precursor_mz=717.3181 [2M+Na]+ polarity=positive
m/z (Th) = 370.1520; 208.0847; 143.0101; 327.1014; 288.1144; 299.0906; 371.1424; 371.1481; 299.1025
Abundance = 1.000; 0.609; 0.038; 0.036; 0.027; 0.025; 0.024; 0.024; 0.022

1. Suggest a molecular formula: C21H21N3O2
2. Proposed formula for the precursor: C42H42N6NaO4+
3. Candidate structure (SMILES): CC(C)Oc1ccccc1C(=O)N(C)c1ccc(-c2ccccc2)nn1
4. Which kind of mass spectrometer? Bruker timsTOF Pro 2
5. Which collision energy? 60 eV
6. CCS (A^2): 263.4
